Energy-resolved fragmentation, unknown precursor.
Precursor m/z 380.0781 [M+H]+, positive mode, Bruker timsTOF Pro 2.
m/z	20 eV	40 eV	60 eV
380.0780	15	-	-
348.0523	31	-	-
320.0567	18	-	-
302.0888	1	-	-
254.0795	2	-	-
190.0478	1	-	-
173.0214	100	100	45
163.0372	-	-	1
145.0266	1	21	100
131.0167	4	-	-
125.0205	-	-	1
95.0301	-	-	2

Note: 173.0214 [C8H4F3O+] is the top peak at low CE, replaced by 145.0266 [C7H4F3+] once the energy is high.
FORMULA	C15H16F3NO5S
NAME	methyl 1,1-dioxo-4-[4-(trifluoromethyl)benzamido]-1lambda6-thiane-4-carboxylate
SMILES	O=S1(=O)CCC(NC(=O)c2ccc(C(F)(F)F)cc2)(C(=O)OC)CC1
